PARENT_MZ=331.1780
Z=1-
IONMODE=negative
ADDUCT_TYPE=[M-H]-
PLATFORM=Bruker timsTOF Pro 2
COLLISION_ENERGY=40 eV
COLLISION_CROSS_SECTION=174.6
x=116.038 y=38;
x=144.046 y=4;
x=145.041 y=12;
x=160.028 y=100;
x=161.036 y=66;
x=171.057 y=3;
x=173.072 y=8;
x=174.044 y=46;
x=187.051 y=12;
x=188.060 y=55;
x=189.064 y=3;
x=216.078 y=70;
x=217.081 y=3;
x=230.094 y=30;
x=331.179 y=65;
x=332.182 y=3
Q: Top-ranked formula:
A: C17H24N4O3
Q: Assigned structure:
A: CCN(CC)C(=O)CN(C)c1nc2ccccc2c(=O)n1CCO
